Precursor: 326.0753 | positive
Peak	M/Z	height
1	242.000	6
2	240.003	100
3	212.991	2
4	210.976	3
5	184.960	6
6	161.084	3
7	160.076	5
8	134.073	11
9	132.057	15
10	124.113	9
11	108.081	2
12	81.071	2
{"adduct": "[M+H]+", "formula": "C15H20BrNO2", "smiles": "OC1(CCN2CCOc3ccc(Br)cc3C2)CCC1", "instrument": "Bruker timsTOF Pro 2", "collision_energy": "40 eV", "ccs": "168.4"}
